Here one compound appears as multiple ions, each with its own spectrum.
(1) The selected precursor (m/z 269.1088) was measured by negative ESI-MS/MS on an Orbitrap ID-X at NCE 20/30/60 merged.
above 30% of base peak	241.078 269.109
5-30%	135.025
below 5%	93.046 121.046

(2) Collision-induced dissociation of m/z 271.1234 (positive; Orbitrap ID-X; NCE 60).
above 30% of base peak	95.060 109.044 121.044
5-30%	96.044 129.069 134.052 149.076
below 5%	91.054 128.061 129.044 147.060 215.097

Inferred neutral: 270.1161 from 269.1088 as [M-H]-; 270.1161 from 271.1234 as [M+H]+
- Which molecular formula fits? C16H15FN2O
- Which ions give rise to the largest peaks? from the [M+H]+ precursor, 149.076 C10H10F+, 121.044 C8H6F+, 109.044 C7H6F+, 96.044 C5H6NO+, 95.060 C5H7N2+
- Structure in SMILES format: O=C(Nc1ccncc1)C1(c2ccc(F)cc2)CCC1
